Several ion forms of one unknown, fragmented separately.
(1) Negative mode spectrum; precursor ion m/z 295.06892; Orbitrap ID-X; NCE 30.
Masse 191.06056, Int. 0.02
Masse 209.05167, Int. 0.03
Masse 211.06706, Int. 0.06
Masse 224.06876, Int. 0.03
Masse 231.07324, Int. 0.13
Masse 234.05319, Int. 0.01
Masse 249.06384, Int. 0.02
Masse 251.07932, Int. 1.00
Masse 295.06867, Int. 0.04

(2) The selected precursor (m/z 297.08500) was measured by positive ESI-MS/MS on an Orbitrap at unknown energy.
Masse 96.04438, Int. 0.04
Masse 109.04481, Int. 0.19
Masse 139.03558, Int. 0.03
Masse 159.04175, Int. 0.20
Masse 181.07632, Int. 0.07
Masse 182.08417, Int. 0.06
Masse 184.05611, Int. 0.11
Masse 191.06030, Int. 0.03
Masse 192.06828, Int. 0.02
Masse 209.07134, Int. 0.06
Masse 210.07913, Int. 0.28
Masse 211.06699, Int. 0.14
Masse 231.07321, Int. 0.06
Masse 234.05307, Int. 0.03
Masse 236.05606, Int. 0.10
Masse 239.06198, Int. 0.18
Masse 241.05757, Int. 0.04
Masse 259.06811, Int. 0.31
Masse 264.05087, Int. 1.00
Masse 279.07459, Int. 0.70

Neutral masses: 296.0762 from 295.06892 as [M-H]-; 296.0777 from 297.08500 as [M+H]+.
FORMULA: C14H11F3N2O2
FRAGMENTS: from the [M-H]- precursor, 251.07932 C13H10F3N2-, 231.07324 C13H9F2N2-, 211.06706 C13H8FN2-
CLASS: Benzenoids > Benzene and substituted derivatives > Trifluoromethylbenzenes
SMILES: Cc1c(Nc2ncccc2C(=O)O)cccc1C(F)(F)F
NAME: Flunixin
